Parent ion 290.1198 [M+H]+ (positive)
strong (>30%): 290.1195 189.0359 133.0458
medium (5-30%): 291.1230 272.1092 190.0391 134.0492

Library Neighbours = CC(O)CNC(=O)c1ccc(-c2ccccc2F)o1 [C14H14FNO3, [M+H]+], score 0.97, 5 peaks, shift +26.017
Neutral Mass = 289.1114
Candidate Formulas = C16H16FNO3 (+3.8 ppm), C7H21FN5O2PS (-4.3 ppm), C11H17ClFN5O (+6.8 ppm), C7H20ClN5O5 (-9.6 ppm); 28 CHNOPSFCl formulas within 10 ppm
Formula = C16H16FNO3
Precursor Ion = C16H17FNO3+
Groups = amide; alcohol; benzene ring; piperidine; furan; aryl fluoride
Smiles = O=C(c1ccc(-c2ccc(F)cc2)o1)N1CCC(O)CC1
Instrument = Bruker timsTOF Pro 2
Collision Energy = 20/40/60 eV combined
Ccs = 167.7
